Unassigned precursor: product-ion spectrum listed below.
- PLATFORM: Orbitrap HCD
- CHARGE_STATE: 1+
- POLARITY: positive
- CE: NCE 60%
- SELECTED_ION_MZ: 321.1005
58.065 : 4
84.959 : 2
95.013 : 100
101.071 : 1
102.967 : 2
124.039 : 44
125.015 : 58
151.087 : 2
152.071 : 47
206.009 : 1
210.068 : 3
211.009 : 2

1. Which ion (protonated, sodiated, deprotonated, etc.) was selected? [M+H]+
2. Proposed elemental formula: C16H17ClN2O3
3. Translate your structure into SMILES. O=C(Cc1ccc(Cl)cc1)NCCCNC(=O)c1ccco1
